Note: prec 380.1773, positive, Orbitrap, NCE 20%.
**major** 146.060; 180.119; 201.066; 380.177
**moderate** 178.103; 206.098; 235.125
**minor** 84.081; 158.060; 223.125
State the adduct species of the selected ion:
[M+H]+
Deduce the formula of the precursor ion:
C22H23FN3O2+
Fragmentation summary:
235.125 C13H16FN2O+, 206.098 C12H13FNO+, 201.066 C11H9N2O2+, 180.119 C11H15FN+, 146.060 C9H8NO+
Give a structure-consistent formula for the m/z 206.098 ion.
C12H13FNO+
Based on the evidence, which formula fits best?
C22H22FN3O2
Detected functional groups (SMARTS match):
urea, benzene ring, pyridine, piperidine, aryl fluoride
Putative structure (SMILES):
O=C(NCc1c[nH]c(=O)c2ccccc12)N1CCCCC1c1ccc(F)cc1
